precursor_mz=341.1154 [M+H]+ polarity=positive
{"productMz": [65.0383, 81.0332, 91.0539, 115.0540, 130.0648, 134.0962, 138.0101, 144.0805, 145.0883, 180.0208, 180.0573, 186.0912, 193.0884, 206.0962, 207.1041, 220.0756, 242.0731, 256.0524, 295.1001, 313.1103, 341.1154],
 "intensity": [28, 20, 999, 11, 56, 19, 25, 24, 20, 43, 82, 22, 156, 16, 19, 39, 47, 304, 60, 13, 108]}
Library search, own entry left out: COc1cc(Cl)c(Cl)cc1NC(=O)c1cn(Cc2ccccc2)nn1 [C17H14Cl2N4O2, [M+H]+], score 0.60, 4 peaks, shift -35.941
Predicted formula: C18H17ClN4O
SMILES: CCN(Cc1ccccc1)C(=O)c1cn(-c2ccccc2Cl)nn1
What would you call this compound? N-benzyl-1-(2-chlorophenyl)-N-ethyl-1H-1,2,3-triazole-4-carboxamide
Instrument: Orbitrap ID-X
Which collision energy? stepped or merged NCE 20/30/60
